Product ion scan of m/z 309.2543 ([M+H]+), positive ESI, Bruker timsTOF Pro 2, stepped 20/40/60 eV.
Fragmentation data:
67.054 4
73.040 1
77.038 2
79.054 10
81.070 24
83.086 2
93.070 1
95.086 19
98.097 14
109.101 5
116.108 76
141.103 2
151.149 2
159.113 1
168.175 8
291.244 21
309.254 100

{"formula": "C18H32N2O2", "smiles": "C1CC2(CCCCC2)CCC1NC(=O)NCCC1CC(O)C1"}
